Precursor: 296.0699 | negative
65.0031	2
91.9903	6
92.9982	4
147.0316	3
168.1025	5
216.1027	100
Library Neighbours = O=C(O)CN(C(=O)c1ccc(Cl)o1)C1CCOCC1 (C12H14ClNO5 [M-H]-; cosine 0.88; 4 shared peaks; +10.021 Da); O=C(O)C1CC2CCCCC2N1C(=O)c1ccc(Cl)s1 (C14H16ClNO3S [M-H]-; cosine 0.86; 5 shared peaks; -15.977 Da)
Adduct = [M-H]-
Candidate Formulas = C14H16ClNO4 (+1.3 ppm), C12H12FN3O5 (+3.6 ppm), C7H10F3N7O3 (-8.6 ppm); 45 CHNOPSFCl formulas within 10 ppm
Formula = C14H16ClNO4
Precursor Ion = C14H15ClNO4-
Fragments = 216.1027 C13H14NO2-; 168.1025 C9H14NO2-; 92.9982 C5HO2-
Groups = carboxylic acid, amide, pyrrolidine, furan, aryl chloride
Smiles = O=C(O)C1CC2CCCCC2N1C(=O)c1ccc(Cl)o1
Instrument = Bruker timsTOF Pro 2
Collision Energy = 40 eV
Ccs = 169.3
